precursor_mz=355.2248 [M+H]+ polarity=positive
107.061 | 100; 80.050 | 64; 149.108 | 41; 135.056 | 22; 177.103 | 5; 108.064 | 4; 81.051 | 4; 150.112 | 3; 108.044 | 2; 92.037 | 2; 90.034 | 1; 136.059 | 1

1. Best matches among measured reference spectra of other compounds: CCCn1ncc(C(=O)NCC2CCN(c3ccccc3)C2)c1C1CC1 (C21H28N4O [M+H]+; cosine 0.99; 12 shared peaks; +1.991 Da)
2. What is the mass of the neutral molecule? 354.2168
3. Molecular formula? C19H26N6O
4. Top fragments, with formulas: 149.108 C9H13N2+; 107.061 C6H7N2+; 80.050 C5H6N+
5. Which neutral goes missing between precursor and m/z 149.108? C10H14N4O
6. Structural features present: amide; piperidine; pyrazole; pyrimidine
7. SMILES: C1CC1c1c(C(=O)N2CCCC(c3ccnc(N)n3)C2)cnn1CCC
8. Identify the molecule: 4-[1-(5-cyclopropyl-1-propyl-1H-pyrazole-4-carbonyl)piperidin-3-yl]pyrimidin-2-amine
9. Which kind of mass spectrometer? Bruker timsTOF Pro 2
10. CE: 60 eV
11. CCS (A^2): 184.5
